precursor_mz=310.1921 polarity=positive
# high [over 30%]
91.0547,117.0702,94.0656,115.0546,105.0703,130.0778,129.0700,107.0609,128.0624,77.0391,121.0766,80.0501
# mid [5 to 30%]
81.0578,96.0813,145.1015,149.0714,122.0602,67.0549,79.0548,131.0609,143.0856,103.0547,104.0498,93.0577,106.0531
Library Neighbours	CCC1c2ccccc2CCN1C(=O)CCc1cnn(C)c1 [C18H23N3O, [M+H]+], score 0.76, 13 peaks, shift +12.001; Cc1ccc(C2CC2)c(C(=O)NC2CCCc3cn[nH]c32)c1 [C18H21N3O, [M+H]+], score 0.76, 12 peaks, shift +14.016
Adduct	[M+H]+
Neutral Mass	309.1841
Formula	C19H23N3O
Diagnostic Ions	91.0547 = benzyl/tropylium, 77.0391 = phenyl
Smiles	O=C(NCC1(C)Cc2ccccc2C1)c1cncnc1C(C)C
Instrument	Bruker timsTOF Pro 2
Collision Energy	60 eV
Ccs	176.7
